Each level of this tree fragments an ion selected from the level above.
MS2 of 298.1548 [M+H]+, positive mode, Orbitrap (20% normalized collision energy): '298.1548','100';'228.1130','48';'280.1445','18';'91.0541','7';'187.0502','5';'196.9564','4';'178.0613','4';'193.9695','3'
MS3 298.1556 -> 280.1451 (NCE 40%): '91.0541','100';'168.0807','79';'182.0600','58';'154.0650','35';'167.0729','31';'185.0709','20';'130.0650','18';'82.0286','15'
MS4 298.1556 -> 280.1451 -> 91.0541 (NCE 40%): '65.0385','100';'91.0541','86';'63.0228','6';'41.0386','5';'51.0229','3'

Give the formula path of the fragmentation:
C17H20N3O2+ -(H2O)-> C17H18N3O+ -(C10H11N3O)-> C7H7+
{"formula": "C17H19N3O2", "smiles": "CC(C)C(=O)Nc1cc(C(=O)NCc2ccccc2)ccn1"}
